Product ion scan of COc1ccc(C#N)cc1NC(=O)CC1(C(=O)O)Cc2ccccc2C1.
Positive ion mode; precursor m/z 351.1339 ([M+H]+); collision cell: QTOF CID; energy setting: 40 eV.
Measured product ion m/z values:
129.071 | 100 C10H9+
149.072 | 27 C8H9N2O+
134.048 | 11 C7H6N2O+
128.063 | 8 C10H8+
175.051 | 4 C9H7N2O2+
133.066 | 4 C9H9O+
160.028 | 3 C8H4N2O2+
127.055 | 3 C10H7+
157.065 | 3 C11H9O+
131.087 | 2 C10H11+
CCS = 186.0
